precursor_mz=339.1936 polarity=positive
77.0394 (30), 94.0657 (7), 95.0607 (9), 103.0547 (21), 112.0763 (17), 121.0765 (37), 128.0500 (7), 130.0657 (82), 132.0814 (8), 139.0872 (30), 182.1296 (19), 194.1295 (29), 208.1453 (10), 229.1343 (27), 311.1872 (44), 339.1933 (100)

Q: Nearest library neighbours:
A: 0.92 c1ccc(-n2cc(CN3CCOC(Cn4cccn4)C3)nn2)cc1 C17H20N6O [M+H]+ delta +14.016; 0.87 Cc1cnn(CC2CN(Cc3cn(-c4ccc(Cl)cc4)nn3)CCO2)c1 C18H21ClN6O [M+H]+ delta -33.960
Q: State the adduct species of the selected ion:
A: [M+H]+
Q: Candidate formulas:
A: C15H31FN2OS2 (+0.4 ppm), C18H22N6O (+2.4 ppm), C23H24F2 (+5.1 ppm); 35 CHNOPSFCl formulas within 10 ppm
Q: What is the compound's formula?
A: C18H22N6O
Q: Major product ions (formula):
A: 194.1295 C10H16N3O+, 182.1296 C9H16N3O+, 139.0872 C7H11N2O+, 121.0765 C7H9N2+, 112.0763 C6H10NO+, 95.0607 C5H7N2+, 94.0657 C6H8N+, 77.0394 C6H5+
Q: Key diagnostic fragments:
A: 77.0394 = phenyl
Q: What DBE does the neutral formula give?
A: 11
Q: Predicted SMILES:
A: Cc1cnn(CC2CN(Cc3cn(-c4ccccc4)nn3)CCO2)c1
Q: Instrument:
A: Bruker timsTOF Pro 2
Q: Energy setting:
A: 20/40/60 eV combined
Q: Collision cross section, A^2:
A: 182.5
